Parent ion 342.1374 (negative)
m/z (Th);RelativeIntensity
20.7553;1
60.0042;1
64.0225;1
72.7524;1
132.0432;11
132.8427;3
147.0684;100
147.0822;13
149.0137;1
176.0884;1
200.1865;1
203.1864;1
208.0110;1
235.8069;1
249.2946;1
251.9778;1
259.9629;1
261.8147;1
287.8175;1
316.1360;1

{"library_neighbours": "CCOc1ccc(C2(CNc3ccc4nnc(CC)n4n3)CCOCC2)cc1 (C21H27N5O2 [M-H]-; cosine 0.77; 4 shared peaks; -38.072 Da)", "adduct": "[M-H]-", "neutral_mass": "343.1445", "candidate_formulas": "C17H18FN5O2 (+0.7 ppm), C11H20F3N5O4 (-6.0 ppm), C12H16F3N9 (-9.9 ppm); 48 CHNOPSFCl formulas within 10 ppm", "formula": "C17H18FN5O2", "smiles": "COc1ccc(C(C)NC(=O)Nc2ccc3nc(C)nn3c2)cc1F", "instrument": "Bruker timsTOF Pro 2", "collision_energy": "20/40/60 eV combined", "ccs": "198.9"}
